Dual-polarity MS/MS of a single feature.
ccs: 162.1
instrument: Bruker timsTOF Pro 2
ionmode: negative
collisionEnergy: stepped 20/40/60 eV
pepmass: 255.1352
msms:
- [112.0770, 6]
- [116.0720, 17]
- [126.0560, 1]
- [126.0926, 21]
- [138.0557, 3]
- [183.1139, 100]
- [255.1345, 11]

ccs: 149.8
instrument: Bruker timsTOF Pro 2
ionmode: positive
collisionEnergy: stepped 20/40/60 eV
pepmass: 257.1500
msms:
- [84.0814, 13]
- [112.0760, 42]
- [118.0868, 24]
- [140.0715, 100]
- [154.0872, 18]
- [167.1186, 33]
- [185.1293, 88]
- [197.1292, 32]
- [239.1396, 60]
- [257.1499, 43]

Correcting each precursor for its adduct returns 256.1425 from 255.1352 as [M-H]-; 256.1427 from 257.1500 as [M+H]+.
{"formula": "C12H20N2O4", "fragments": "from the [M+H]+ precursor, 239.1396 C12H19N2O3+, 185.1293 C9H17N2O2+, 167.1186 C9H15N2O+, 140.0715 C7H10NO2+, 112.0760 C6H10NO+", "smiles": "CCN(CCC(=O)O)C(=O)C1CCN(C)C(=O)C1"}
